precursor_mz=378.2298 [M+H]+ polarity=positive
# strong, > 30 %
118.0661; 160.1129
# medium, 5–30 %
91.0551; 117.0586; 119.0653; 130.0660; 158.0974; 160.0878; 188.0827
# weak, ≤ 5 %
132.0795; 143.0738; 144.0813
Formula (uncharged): C22H27N5O. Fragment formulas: 188.0827 C10H10N3O+; 160.1129 C11H14N+; 160.0878 C9H10N3+; 158.0974 C11H12N+; 130.0660 C9H8N+; 118.0661 C8H8N+; 117.0586 C8H7N+; 91.0551 C7H7+. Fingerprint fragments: 91.0551 = benzyl/tropylium. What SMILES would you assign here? C(c1ccccc1N1CCCC1)N(C)C(=O)c1cc2c(C)nn(C)c2nc1C. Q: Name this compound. N,1,3,6-tetramethyl-N-{[2-(pyrrolidin-1-yl)phenyl]methyl}-1H-pyrazolo[3,4-b]pyridine-5-carboxamide. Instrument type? Bruker timsTOF Pro 2. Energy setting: 60 eV. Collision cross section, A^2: 197.0.
